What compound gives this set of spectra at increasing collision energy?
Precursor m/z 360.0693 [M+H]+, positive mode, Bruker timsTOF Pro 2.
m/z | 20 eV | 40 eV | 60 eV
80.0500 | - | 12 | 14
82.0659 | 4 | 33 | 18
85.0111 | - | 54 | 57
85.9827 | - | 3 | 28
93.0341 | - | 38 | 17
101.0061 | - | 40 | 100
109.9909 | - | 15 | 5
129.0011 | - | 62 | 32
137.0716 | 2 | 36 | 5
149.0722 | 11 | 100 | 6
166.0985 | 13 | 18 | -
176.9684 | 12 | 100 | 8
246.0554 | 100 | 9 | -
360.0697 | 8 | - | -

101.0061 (C4H5OS+) becomes the base peak at high energy, while 246.0554 (C8H12N3O4S+) holds that role at low energy.
For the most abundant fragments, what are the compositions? 246.0554 C8H12N3O4S+, 176.9684 C5H5O3S2+, 166.0985 C8H12N3O+, 149.0722 C8H9N2O+, 137.0716 C7H9N2O+, 101.0061 C4H5OS+, 85.0111 C4H5S+, 82.0659 C5H8N+. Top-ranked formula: C13H17N3O5S2. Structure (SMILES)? s1ccc(OC)c1S(=O)(=O)NCC1CCC(c2nc(C)no2)O1.
